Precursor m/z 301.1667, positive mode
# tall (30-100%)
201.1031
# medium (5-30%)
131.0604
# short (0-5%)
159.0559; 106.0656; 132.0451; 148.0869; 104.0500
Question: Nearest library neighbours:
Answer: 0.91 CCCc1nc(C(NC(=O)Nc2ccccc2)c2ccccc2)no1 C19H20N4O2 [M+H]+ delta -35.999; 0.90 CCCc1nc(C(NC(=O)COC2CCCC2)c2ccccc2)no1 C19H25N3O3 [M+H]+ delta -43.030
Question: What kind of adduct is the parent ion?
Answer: [M+H]+
Question: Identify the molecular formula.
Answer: C16H20N4O2
Question: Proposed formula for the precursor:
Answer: C16H21N4O2+
Question: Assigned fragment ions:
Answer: 201.1031 C12H13N2O+, 159.0559 C9H7N2O+, 131.0604 C8H7N2+, 106.0656 C7H8N+
Question: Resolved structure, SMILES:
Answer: CCCc1nc(C(NC(=O)NC2CC2)c2ccccc2)no1
Question: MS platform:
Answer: Bruker timsTOF Pro 2
Question: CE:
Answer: 20 eV
Question: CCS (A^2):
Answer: 260.6
